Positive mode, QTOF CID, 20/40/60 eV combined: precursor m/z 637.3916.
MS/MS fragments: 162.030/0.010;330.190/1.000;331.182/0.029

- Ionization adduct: [2M+Na]+
- Mass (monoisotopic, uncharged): 307.2008
- Which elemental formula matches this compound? C15H25N5O2
- What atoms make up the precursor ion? C30H50N10NaO4+
- What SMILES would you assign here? Cn1cnn(CC(=O)N2CCCN(C3CCCC3)CC2)c1=O
